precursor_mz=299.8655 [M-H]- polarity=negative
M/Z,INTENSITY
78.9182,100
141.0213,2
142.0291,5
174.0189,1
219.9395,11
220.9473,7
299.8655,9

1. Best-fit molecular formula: C9H5Br2NO
2. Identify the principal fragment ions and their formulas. 220.9473 C9H4BrNO-, 219.9395 C9H3BrNO-, 78.9182 Br-
3. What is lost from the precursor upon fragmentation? Br (a bromine radical) to 220.9473; BrH (hydrogen bromide) to 219.9395
4. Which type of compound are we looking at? Organoheterocyclic compounds / Indoles and derivatives
5. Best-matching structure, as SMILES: O=Cc1c[nH]c2cc(Br)c(Br)cc12
6. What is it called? 5,6-Dibromo-1H-indole-3-carbaldehyde
7. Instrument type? Orbitrap ID-X
8. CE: 60% (normalized)
